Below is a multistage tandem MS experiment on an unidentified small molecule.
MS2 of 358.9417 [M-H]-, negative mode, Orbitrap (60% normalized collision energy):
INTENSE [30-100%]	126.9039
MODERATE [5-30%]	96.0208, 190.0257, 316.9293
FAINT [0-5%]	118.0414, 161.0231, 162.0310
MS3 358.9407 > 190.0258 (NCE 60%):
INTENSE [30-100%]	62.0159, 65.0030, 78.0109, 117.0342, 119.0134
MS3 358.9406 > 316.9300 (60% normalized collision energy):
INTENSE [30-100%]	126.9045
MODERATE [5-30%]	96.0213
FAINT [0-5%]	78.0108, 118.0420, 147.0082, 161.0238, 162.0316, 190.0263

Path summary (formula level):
C12H8IO5- -(C2H2IO)-> C10H6O4-
C12H8IO5- -(C2H2O)-> C10H6IO4-
Write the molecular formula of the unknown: C12H9IO5
Structure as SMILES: CC(=O)Oc1cc(O)c(I)c2oc(C)cc(=O)c12
